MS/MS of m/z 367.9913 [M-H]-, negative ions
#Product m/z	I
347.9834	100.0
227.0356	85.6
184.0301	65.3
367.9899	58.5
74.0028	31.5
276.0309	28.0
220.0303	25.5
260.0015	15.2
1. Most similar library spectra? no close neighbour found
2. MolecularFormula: C14H7Cl2F2N5O
3. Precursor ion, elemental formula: C14H6Cl2F2N5O-
4. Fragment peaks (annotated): 347.9834 C14H5Cl2FN5O-, 276.0309 C14H3FN5O-, 184.0301 C10H3FN3-
5. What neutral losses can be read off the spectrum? FH (hydrogen fluoride) to 347.9834
6. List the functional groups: aniline nitrogen; benzene ring; pyrimidine; aryl fluoride; aryl chloride
7. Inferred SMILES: c1(F)cccc(F)c1Nc1cc(-n2ncc(Cl)c(Cl)c2=O)ncn1
8. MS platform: Orbitrap ID-X
9. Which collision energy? merged NCE 15/20/30/60
